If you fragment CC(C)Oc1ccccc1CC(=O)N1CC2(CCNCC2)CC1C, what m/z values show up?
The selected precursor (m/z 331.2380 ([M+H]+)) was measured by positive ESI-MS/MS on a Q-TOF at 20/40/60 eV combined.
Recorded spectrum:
289.192 100 "C17H25N2O2+"
331.239 78 "C20H31N2O2+"
107.050 49 "C7H7O+"
155.155 41 "C9H19N2+"
138.128 38 "C9H16N+"
77.039 9 "C6H5+"
79.055 8 "C6H7+"
135.044 6 "C8H7O2+"
96.081 6 "C6H10N+"
109.102 5 "C8H13+"
82.066 3 "C5H8N+"
Collision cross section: 183.9
